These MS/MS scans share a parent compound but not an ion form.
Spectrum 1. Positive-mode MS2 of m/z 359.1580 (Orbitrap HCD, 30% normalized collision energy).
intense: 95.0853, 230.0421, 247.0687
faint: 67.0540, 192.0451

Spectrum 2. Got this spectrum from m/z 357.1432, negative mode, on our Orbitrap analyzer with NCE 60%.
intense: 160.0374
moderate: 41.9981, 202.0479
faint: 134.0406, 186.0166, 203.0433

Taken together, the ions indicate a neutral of 358.1507 from 359.1580 as [M+H]+, 358.1505 from 357.1432 as [M-H]-.
FORMULA: C17H21F3N2O3
FRAGMENTS: from the [M+H]+ precursor, 247.0687 C10H10F3N2O2+, 230.0421 C10H7F3NO2+, 192.0451 C10H7FNO2+, 95.0853 C7H11+, 67.0540 C5H7+
SMILES: CC(=O)Nc1cc(C(=O)NC2CCC(CO)CC2)cc(C(F)(F)F)c1
